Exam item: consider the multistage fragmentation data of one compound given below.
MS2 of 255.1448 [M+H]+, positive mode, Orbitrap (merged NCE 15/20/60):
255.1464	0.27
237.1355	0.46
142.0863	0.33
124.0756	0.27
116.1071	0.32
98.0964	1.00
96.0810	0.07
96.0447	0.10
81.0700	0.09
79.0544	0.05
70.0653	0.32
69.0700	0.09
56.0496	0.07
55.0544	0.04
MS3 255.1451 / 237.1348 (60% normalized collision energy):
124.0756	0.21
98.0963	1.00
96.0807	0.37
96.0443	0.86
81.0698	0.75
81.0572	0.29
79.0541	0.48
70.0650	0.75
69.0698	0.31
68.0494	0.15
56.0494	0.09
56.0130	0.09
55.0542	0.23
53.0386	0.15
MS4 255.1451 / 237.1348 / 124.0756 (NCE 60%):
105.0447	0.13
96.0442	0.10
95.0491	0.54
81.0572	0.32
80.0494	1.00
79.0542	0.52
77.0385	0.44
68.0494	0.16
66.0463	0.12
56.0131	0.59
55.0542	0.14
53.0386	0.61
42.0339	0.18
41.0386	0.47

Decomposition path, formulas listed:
C11H19N4O3+, minus H2O gives C11H17N4O2+, minus C4H7N3O gives C7H10NO+
Q: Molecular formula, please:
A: C11H18N4O3
Q: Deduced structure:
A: Cc1nc(CNC(=O)N2CCCC(C)(O)C2)no1
